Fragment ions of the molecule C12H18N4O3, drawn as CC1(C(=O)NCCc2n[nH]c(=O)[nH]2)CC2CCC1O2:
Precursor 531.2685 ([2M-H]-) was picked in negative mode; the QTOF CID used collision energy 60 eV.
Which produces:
large (> 30 %)	265.1310 [C12H17N4O3-]
medium (5–30 %)	98.0360 [C3H4N3O-], 110.0358 [C4H4N3O-], 154.0881 [C8H12NO2-]
